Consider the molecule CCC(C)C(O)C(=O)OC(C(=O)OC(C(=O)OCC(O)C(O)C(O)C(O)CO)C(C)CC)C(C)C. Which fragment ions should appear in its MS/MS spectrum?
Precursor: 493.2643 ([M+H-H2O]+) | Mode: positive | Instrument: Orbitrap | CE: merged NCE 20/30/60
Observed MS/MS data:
	69.0332 (0.34)
	69.0696 (0.43)
	87.0801 (1.00)
	129.0543 (0.38)
	159.1378 (0.92)
	165.0756 (0.43)
	215.1279 (0.58)
